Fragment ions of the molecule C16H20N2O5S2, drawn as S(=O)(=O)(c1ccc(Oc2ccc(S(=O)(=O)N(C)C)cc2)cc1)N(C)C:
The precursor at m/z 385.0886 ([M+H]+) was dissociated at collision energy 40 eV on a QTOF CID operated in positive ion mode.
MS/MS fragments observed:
strong (>30%): 168.057
medium (5-30%): 108.012 139.055 141.070 167.050 184.112 185.060 197.072 228.102 292.063
weak (<5%): 115.054 232.019 233.027 304.075
